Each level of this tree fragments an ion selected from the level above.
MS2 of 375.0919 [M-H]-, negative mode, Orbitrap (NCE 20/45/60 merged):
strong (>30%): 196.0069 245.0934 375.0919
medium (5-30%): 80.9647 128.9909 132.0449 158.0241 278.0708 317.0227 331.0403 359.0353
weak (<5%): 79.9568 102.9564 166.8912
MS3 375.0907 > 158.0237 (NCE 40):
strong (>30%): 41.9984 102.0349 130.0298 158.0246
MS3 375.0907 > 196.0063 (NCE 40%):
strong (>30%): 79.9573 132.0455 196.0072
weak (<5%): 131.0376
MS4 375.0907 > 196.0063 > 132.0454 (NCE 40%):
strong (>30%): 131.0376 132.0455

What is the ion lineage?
C19H17ClFN2O3- -(C10H13ClFNO)-> C9H4NO2-
formula	C19H18ClFN2O3
smiles	O=C(Nc1ccc(CC(=O)N2CCOCC2)cc1)c1ccc(F)cc1Cl
